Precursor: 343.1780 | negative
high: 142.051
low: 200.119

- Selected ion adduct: [M-H]-
- Candidate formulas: C18H24N4O3 (+1.3 ppm), C12H26F2N4O5 (-5.4 ppm), C10H29ClN8OS (-6.0 ppm); 44 CHNOPSFCl formulas within 10 ppm
- Formula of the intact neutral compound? C18H24N4O3
- Annotate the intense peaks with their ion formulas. 142.051 C6H8NO3-
- What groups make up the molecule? alcohol, urea, benzene ring, pyrazole
- SMILES: Cc1cc(C)cc(-n2nc(NC(=O)NC3(CO)CCOC3)cc2C)c1
- Instrument: Bruker timsTOF Pro 2
- Collision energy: stepped 20/40/60 eV
- Collision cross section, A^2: 197.6
